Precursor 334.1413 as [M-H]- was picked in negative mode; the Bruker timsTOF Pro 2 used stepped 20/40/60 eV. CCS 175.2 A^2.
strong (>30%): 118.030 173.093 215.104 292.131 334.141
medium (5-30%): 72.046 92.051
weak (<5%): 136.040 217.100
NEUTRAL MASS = 335.1481
NEUTRAL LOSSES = C2H2O (ketene) to 292.131
FORMULA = C16H21N3O5
GROUPS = carboxylic acid, amide, pyridine, morpholine
SMILES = CC(=O)N(CC(=O)O)CC1CN(C(=O)Cc2cccnc2)CCO1
